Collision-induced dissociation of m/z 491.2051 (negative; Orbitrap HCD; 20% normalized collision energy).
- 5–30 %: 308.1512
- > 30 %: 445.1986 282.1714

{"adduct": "[M+HCOO]-", "neutral_mass": "446.2066", "formula": "C24H26N6O3", "fragments": "445.1986 C24H25N6O3-, 308.1512 C17H18N5O-", "smiles": "Cc1ccc(Nc2nc(C)cc(N3CCN(C(=O)Nc4ccc5c(c4)OCO5)CC3)n2)cc1", "name": "N-(2H-1,3-BENZODIOXOL-5-YL)-4-{6-METHYL-2-[(4-METHYLPHENYL)AMINO]PYRIMIDIN-4-YL}PIPERAZINE-1-CARBOXAMIDE"}
